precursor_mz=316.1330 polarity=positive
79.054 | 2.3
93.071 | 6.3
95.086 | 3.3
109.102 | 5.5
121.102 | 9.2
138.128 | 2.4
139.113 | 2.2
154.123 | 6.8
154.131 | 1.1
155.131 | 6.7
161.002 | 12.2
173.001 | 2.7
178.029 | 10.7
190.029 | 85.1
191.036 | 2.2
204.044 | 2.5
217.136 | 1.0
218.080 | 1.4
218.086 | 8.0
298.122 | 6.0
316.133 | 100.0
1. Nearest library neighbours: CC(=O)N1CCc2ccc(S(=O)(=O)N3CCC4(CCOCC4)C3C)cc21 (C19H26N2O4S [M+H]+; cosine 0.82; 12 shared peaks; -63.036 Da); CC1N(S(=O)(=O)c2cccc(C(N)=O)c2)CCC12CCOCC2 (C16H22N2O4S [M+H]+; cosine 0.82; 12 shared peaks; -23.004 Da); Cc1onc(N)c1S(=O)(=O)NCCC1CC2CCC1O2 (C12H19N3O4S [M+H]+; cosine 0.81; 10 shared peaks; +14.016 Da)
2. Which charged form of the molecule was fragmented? [M+H]+
3. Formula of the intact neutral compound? C13H21N3O4S
4. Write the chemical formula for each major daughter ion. 218.086 C9H16NO3S+, 161.002 C4H5N2O3S+, 155.131 C9H17NO+, 154.123 C9H16NO+, 121.102 C9H13+
5. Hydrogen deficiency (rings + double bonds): 5
6. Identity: 5-methyl-4-{[4-(oxolan-2-yl)piperidin-1-yl]sulfonyl}-1,2-oxazol-3-amine
7. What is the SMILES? Cc1onc(N)c1S(=O)(=O)N1CCC(C2CCCO2)CC1
8. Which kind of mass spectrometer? Bruker timsTOF Pro 2
9. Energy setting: 20 eV
10. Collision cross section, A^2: 163.5
